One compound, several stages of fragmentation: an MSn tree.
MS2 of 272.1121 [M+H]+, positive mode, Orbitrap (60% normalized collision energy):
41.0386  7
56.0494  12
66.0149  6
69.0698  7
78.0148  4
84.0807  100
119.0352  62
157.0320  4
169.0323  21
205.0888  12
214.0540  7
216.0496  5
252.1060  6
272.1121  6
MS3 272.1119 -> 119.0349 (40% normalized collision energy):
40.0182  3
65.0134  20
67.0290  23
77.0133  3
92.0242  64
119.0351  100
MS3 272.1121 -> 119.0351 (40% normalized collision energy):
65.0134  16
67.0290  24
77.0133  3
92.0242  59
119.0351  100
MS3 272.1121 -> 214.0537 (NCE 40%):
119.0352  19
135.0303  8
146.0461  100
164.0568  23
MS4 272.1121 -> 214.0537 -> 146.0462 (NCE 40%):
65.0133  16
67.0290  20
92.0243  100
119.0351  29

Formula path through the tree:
C11H13F3N5+ -(C6H10F3N)-> C5H3N4+
C11H13F3N5+ -(C6H10F3N)-> C5H3N4+
C11H13F3N5+ -(CH8F2)-> C10H5FN5+ -(C4HF)-> C6H4N5+
Formula: C11H12F3N5
Smiles: FC(F)(F)c1nc(N2CCCCC2)c2[nH]cnc2n1
